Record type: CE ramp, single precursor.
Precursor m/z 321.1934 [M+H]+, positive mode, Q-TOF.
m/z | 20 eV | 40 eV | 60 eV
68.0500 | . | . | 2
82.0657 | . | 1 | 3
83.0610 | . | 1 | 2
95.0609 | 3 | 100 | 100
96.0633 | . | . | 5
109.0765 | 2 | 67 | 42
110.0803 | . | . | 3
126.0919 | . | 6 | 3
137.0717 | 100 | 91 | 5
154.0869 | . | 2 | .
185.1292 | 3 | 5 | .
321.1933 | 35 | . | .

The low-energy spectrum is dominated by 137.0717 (C7H9N2O+), the high-energy spectrum by 95.0609 (C5H7N2+).
FORMULA	C16H24N4O3
SMILES	CNC(=O)C12CCOCC1CN(C(=O)CCc1ccn(C)n1)C2
